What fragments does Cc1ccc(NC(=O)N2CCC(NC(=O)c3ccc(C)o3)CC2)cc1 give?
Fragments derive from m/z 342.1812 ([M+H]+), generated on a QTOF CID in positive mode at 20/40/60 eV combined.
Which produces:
high [above 30% of base peak]:
109.0288 [C6H5O2+], 235.1086 [C12H15N2O3+]
mid [5-30%]:
84.0812 [C5H10N+], 126.0554 [C6H8NO2+]
low [below 5%]:
106.0653 [C7H8N+], 192.1028 [C11H14NO2+], 209.1291 [C11H17N2O2+], 342.1823 [C19H24N3O3+]
CCS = 186.9
